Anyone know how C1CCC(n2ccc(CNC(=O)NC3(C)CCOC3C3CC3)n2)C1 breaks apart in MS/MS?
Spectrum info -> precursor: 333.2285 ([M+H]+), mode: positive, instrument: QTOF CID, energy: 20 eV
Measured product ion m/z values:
1) 149.1082 <100%> [C9H13N2+]
2) 333.2289 <77%> [C18H29N4O2+]
3) 166.1346 <57%> [C9H16N3+]
4) 192.1139 <24%> [C10H14N3O+]
5) 142.1233 <22%> [C8H16NO+]
6) 125.0966 <9%> [C8H13O+]
7) 124.1128 <4%> [C8H14N+]
8) 209.1403 <3%> [C10H17N4O+]
9) 124.0514 <3%> [C5H6N3O+]
10) 81.0458 <3%> [C4H5N2+]
Collision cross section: 184.1
